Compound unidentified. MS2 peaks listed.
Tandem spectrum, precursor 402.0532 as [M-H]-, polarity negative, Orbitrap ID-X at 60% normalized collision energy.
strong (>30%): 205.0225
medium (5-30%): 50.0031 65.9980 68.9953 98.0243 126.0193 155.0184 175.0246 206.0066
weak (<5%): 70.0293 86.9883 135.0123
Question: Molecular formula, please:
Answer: C13H11F6N3O5
Question: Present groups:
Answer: amide, alcohol, nitro, benzene ring, trifluoromethyl
Question: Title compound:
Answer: Topilutamide
Question: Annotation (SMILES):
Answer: CC(O)(CNC(=O)C(F)(F)F)C(=O)Nc1ccc([N+](=O)[O-])c(C(F)(F)F)c1
